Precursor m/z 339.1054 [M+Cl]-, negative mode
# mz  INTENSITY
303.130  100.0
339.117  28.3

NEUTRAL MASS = 304.1358
FORMULA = C15H20N4OS
FRAGMENTS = 303.130 C15H19N4OS-
NEUTRAL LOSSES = ClH (hydrogen chloride) to 303.130
RDBE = 8
SMILES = c1cc2sc(NC3CCN(C4CCOCC4)C3)nc2cn1
NAME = 1-(oxan-4-yl)-N-{[1,3]thiazolo[4,5-c]pyridin-2-yl}pyrrolidin-3-amine
INSTRUMENT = Orbitrap ID-X
COLLISION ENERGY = NCE 15%
